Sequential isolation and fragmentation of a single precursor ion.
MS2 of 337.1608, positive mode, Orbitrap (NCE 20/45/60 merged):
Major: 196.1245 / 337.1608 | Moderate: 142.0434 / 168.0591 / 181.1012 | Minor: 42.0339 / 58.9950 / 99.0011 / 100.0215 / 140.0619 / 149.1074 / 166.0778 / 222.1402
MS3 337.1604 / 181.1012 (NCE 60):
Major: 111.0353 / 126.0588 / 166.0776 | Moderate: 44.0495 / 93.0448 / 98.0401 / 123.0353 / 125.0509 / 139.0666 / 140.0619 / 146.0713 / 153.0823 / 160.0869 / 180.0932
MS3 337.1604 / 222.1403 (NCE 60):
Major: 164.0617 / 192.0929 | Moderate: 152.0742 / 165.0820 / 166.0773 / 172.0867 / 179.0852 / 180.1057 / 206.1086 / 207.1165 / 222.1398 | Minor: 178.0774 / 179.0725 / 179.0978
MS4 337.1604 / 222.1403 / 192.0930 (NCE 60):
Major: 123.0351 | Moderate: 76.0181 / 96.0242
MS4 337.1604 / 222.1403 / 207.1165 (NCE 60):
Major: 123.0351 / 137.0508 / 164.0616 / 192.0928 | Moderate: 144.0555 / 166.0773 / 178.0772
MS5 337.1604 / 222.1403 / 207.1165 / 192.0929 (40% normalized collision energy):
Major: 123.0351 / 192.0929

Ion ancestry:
C15H22FN6S+, minus C3H5N3S gives C12H17FN3+, minus C2H6 gives C10H11FN3+
C15H22FN6S+, minus C3H5N3S gives C12H17FN3+, minus CH3 gives C11H14FN3+, minus CH3 gives C10H11FN3+
1. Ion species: [M+H]+
2. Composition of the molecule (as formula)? C15H21FN6S
3. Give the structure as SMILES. N1(c2nnc(C)s2)CCN(c2ncnc(C(C)(C)C)c2F)CC1
